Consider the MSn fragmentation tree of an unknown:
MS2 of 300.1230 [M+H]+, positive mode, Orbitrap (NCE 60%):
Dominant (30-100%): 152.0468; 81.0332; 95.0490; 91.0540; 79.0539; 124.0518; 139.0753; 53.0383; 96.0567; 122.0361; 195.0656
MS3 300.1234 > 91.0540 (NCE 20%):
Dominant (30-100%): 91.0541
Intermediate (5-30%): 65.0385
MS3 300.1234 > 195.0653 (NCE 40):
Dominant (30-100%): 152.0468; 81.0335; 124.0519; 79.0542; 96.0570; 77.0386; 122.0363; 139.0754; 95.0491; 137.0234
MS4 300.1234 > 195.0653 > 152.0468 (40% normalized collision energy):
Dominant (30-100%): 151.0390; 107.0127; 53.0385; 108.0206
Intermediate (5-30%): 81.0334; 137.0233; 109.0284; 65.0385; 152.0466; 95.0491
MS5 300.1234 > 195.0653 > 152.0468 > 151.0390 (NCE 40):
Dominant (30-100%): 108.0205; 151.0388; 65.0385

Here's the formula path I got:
C17H18NO4+ -(C10H11NO4)-> C7H7+
Formula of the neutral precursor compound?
C17H17NO4
Inferred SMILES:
c1ccccc1C(CC(=O)O)NC(=O)OCc1ccccc1
